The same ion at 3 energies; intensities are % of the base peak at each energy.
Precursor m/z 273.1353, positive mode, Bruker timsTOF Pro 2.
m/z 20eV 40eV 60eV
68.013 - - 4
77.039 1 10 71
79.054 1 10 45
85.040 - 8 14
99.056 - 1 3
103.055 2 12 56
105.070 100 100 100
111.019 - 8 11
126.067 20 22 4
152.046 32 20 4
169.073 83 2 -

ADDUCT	[M+H]+
FRAGMENTS	169.073 C6H9N4O2+, 152.046 C6H6N3O2+, 126.067 C5H8N3O+, 105.070 C8H9+, 103.055 C8H7+, 85.040 C3H5N2O+, 79.054 C6H7+, 77.039 C6H5+
FORMULA	C14H16N4O2
SMILES	COc1cc(NC(=O)NC(C)c2ccccc2)ncn1
